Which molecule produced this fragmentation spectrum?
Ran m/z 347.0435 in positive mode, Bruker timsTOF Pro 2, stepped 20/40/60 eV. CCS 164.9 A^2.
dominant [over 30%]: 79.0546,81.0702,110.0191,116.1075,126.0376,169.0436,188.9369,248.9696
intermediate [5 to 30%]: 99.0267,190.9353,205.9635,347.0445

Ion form [M+H]+; neutral M computed as 347.0435 - 1.0073 = 346.0362.
Allowing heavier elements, C13H19BrN2O2S fits at +3.4 ppm (RDBE 5).
Given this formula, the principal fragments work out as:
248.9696 C7H10BrN2OS+, loss of C6H10O
205.9635 C6H9BrNS+, loss of C7H11NO2
188.9369 C6H6BrS+, loss of C7H14N2O2
169.0436 C7H9N2OS+, loss of C6H11BrO
126.0376 C6H8NS+, loss of C7H12BrNO2
116.1075 C6H14NO+, loss of C7H6BrNOS
110.0191 C6H6S+, loss of C7H14BrN2O2
81.0702 C6H9+, loss of C7H11BrN2O2S
79.0546 C6H7+, loss of C7H13BrN2O2S
Annotation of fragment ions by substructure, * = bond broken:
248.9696 *NC(=O)NCCc1ccc(Br)s1
205.9635 *NCCc1ccc(Br)s1
188.9369 *CCc1ccc(Br)s1
169.0436 *NC(=O)NCCc1ccc(*)s1
The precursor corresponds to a C13H19BrN2O2S species with structure O=C(NCCc1ccc(Br)s1)NC1(CCO)CCC1.
